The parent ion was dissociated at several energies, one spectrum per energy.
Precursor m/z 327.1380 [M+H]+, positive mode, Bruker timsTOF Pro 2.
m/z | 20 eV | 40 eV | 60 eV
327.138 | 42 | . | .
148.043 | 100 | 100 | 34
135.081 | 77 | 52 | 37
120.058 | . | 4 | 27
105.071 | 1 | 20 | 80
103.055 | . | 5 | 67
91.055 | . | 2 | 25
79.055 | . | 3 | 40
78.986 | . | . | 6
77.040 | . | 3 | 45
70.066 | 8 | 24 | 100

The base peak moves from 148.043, C5H10NO2S+, at the lowest energy to 70.066, C4H8N+, at the highest.
- Major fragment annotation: 148.043 C5H10NO2S+, 135.081 C9H11O+, 120.058 C8H8O+, 105.071 C8H9+, 103.055 C8H7+, 91.055 C7H7+, 79.055 C6H7+, 77.040 C6H5+
- What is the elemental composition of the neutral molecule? C15H22N2O4S
- Deduced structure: COc1ccc(CCNC(=O)C2CCCN2S(C)(=O)=O)cc1
